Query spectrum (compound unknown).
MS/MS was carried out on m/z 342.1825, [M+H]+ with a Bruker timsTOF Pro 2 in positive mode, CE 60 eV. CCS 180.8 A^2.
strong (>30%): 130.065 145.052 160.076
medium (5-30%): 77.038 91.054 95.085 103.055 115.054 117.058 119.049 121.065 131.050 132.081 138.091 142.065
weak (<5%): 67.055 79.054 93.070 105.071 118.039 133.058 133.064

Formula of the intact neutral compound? C19H23N3O3. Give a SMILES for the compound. O=C1CC2(NC(=O)CN3CCc4ccccc4C3=O)CCCCC2N1.
